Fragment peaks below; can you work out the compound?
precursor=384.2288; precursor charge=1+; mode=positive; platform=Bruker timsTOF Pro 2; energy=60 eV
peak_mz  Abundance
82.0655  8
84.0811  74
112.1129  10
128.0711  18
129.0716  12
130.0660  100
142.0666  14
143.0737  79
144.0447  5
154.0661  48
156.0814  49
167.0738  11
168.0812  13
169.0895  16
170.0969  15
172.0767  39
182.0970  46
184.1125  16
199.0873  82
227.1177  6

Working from [M+H]+: M = 384.2288 - 1.0073 = 383.2215 Da.
10 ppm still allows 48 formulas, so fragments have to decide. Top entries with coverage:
C22H29N3O3 +1.6 ppm, 98%
C20H26FN7 -4.8 ppm, 89%
C17H27F2N7O -7.8 ppm, 77%
Under C22H29N3O3, m/z 128.0711 reads as C6H10NO2+; under C20H26FN7 it has no valid formula.
With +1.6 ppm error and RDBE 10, C22H29N3O3 fits the fragments better than the alternatives.
Explained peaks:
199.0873 C12H11N2O+, loss of C10H19NO2
182.0970 C13H12N+, loss of C9H18N2O3
169.0895 C12H11N+, loss of C10H19N2O3
156.0814 C11H10N+, loss of C11H20N2O3
154.0661 C11H8N+, loss of C11H22N2O3
143.0737 C10H9N+, loss of C12H21N2O3
130.0660 C9H8N+, loss of C13H22N2O3; indolylmethyl (quinolinium)
128.0711 C6H10NO2+, loss of C16H20N2O
84.0811 C5H10N+, loss of C17H20N2O3; tetrahydropyridinium (piperidine type)
Portions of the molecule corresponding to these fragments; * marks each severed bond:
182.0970 *CCC(CC*)c1c[nH]c2ccccc12
130.0660 *C(*)c1c[nH]c2ccccc12
Taken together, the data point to CCOC(=O)N1CCCC(C(=O)N2CCC(c3c[nH]c4ccccc34)CC2)C1 (C22H29N3O3).
